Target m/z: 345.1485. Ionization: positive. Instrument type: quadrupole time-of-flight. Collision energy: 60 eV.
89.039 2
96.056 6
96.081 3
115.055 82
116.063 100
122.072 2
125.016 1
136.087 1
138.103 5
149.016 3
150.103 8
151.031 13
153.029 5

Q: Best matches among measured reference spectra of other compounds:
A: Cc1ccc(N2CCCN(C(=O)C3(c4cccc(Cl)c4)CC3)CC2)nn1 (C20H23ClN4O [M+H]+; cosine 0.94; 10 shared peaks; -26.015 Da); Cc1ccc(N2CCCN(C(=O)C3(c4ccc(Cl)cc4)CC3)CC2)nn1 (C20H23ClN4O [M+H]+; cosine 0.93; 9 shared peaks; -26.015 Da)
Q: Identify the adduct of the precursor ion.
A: [M+H]+
Q: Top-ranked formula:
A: C18H21ClN4O
Q: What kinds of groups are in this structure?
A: amide, benzene ring, aryl chloride
Q: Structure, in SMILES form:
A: O=C(NCc1nnc2n1CCCCC2)C1(c2cccc(Cl)c2)CC1
